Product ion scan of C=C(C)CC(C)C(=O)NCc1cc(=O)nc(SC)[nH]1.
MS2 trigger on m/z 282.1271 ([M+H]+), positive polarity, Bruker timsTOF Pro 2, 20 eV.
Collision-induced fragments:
strong (>30%): 172.055 [C6H10N3OS+] 282.127 [C13H20N3O2S+]
medium (5-30%): 83.086 [C6H11+] 264.117 [C13H18N3OS+]
Ion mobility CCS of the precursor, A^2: 164.8
